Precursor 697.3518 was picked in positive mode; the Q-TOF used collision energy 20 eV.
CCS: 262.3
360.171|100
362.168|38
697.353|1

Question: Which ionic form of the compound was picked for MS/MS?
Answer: [2M+Na]+
Question: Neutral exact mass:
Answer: 337.1809
Question: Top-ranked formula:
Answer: C19H28ClNO2
